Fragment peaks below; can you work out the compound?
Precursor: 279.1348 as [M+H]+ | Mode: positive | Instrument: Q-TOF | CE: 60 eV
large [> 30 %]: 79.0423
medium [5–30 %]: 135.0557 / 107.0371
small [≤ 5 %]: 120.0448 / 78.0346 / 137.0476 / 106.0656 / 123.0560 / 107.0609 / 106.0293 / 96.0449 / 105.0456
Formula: C14H18N2O4
Smiles: O=C(NCC(C(=O)O)C1CCOCC1)c1ccncc1
